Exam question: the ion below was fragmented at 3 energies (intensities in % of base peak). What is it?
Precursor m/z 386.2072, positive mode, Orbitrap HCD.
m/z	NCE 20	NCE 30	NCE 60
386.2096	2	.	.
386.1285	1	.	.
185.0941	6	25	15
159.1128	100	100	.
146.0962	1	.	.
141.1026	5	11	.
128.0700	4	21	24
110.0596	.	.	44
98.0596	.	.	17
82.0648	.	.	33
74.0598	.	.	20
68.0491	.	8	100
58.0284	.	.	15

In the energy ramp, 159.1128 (C7H15N2O2+) starts as the base peak and 68.0491 (C4H6N+) ends as it.
ADDUCT: [M+H]+
FRAGMENTS: 159.1128 C7H15N2O2+, 141.1026 C7H13N2O+, 128.0700 C6H10NO2+, 110.0596 C6H8NO+, 98.0596 C5H8NO+, 82.0648 C5H8N+, 74.0598 C3H8NO+, 68.0491 C4H6N+
FORMULA: C21H27N3O4
SMILES: CNC(=O)CC1CN(C(=O)NCCc2ccc(OC)c3ccccc23)CC1O
